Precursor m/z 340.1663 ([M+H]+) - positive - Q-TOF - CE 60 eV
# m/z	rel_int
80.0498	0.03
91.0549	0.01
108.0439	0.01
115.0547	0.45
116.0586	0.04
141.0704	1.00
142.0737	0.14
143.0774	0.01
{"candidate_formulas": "C19H21N3O3 (+2.2 ppm), C14H21F4N3O2 (+6.0 ppm), C16H25N3O3S (-7.8 ppm), C13H26ClN3O5 (+8.6 ppm), C24H21NO (-9.7 ppm); 44 CHNOPSFCl formulas within 10 ppm", "formula": "C19H21N3O3", "fragments": "141.0704 C11H9+", "smiles": "COCCn1cc(CNCc2cccc3ccccc23)c(=O)[nH]c1=O"}
